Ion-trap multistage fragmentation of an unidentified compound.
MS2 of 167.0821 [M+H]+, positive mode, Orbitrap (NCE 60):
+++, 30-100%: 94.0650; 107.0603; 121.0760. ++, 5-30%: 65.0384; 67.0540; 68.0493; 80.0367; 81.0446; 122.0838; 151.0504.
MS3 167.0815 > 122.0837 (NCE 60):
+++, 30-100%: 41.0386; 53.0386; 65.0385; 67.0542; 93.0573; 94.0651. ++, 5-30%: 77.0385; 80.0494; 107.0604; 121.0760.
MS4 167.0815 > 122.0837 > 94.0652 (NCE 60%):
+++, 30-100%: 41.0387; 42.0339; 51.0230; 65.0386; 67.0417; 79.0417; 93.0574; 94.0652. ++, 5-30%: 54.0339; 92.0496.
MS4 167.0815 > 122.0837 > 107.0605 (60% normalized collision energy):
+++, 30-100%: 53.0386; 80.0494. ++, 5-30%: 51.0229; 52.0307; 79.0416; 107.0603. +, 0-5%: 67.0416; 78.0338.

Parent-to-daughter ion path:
C8H11N2O2+ -(CHO2)-> C7H10N2+ -(CH2N)-> C6H8N+
C8H11N2O2+ -(CHO2)-> C7H10N2+ -(CH3)-> C6H7N2+
Q: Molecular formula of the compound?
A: C8H10N2O2
Q: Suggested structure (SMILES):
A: CC(C)(C(=O)O)c1cncnc1
